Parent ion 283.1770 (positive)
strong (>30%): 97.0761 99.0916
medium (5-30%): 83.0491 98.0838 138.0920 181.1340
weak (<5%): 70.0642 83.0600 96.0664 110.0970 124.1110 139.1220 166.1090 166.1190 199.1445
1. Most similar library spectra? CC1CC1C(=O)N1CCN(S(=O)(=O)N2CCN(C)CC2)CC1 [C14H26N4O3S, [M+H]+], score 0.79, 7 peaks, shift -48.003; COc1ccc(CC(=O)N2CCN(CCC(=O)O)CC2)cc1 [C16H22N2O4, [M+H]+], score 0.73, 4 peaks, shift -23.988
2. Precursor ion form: [M+H]+
3. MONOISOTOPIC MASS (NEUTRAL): 282.1692
4. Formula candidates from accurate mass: C13H22N4O3 (+1.9 ppm), C11H27N2O4P (-4.0 ppm), C12H27ClN2O3 (-4.6 ppm); 10 CHNOPSFCl formulas within 10 ppm
5. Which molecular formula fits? C13H22N4O3
6. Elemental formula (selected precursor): C13H23N4O3+
7. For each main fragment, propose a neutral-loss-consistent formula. 199.1445 C10H19N2O2+; 181.1340 C10H17N2O+; 139.1220 C8H15N2+; 138.0920 C8H12NO+; 99.0916 C5H11N2+; 98.0838 C5H10N2+; 97.0761 C5H9N2+; 83.0491 C5H7O+
8. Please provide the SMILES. Cc1noc(C2CN(C(=O)CC(C)(C)O)CCN2C)n1
9. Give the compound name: 3-hydroxy-3-methyl-1-[4-methyl-3-(3-methyl-1,2,4-oxadiazol-5-yl)piperazin-1-yl]butan-1-one
10. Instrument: Bruker timsTOF Pro 2
11. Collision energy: 40 eV
12. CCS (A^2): 162.6
